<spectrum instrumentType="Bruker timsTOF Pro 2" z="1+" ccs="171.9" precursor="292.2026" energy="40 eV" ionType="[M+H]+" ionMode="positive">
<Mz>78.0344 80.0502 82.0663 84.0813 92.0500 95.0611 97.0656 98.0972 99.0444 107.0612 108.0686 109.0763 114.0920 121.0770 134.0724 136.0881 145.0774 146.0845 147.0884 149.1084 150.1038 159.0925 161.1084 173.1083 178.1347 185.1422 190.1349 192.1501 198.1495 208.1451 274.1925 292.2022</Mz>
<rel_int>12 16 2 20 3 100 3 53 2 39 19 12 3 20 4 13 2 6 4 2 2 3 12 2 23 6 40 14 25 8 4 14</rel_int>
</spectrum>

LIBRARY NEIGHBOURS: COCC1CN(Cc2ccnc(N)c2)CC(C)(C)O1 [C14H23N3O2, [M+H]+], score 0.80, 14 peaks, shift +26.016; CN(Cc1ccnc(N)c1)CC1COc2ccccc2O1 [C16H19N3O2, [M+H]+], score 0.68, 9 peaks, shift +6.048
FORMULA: C16H25N3O2
PRECURSOR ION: C16H26N3O2+
FRAGMENTS: 190.1349 C11H16N3+, 98.0972 C6H12N+, 95.0611 C5H7N2+
SMILES: CC1(C)CN(Cc2ccnc(N)c2)CC2(CCCOC2)O1
